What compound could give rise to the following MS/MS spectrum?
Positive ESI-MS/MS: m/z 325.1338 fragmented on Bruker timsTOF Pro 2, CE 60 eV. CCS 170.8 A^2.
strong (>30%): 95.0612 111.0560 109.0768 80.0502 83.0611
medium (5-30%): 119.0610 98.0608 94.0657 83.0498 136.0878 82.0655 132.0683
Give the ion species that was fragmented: [M+H]+. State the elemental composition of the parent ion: C14H21N4O3S+. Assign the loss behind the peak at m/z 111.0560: C9H14N2O2S. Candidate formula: C14H20N4O3S. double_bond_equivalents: 7. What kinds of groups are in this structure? nitrile; sulfonamide; pyrazole. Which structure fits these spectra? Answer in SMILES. Cn1cc(C2OCCCC2NS(=O)(=O)CC2(C#N)CC2)cn1.
